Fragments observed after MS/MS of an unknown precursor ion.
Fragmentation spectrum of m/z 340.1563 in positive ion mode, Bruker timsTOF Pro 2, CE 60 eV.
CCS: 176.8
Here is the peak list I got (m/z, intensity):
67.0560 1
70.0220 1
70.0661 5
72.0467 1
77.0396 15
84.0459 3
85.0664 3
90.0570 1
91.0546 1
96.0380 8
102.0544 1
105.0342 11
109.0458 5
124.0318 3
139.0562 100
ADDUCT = [M+H]+
FORMULA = C17H22FNO5
SMILES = COc1ccc(CC(=O)N(CCC(=O)O)C2CCOCC2)cc1F
NAME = 3-[2-(3-fluoro-4-methoxyphenyl)-N-(oxan-4-yl)acetamido]propanoic acid
